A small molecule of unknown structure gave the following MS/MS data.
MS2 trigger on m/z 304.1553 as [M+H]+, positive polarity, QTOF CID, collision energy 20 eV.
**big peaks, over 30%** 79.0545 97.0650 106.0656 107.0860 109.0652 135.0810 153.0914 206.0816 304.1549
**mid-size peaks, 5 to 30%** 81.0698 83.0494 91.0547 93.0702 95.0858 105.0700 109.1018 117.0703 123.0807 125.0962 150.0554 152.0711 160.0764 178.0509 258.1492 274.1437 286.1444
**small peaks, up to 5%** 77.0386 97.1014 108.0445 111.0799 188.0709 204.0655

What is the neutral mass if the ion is [M+H]+? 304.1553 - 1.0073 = 303.1480 Da.
Searched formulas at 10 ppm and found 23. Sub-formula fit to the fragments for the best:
C10H21N7O2S +0.9 ppm, 99%
C17H21NO4 +3.2 ppm, 100%
C12H22ClN5O2 +6.0 ppm, 96%
C10H18FN7O3 +8.3 ppm, 97%
Consensus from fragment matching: C17H21NO4 (+3.2 ppm error, RDBE 8).
The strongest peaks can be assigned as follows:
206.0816 C11H12NO3+, loss of C6H10O
153.0914 C9H13O2+, loss of C8H9NO2
135.0810 C9H11O+, loss of C8H11NO3
109.0652 C7H9O+, loss of C10H13NO3
107.0860 C8H11+, loss of C9H11NO4
106.0656 C7H8N+, loss of C10H14O4
97.0650 C6H9O+, loss of C11H13NO3
93.0702 C7H9+, loss of C10H13NO4
79.0545 C6H7+, loss of C11H15NO4
Substructures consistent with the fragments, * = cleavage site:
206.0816 *CC(*)C(=O)Nc1ccc(CC(=O)O)cc1
153.0914 *C(=O)C1CC1C1CCOCC1
106.0656 *Cc1ccc(N*)cc1
97.0650 *C(*)C1CCOCC1
Output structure O=C(O)Cc1ccc(NC(=O)C2CC2C2CCOCC2)cc1, formula C17H21NO4.
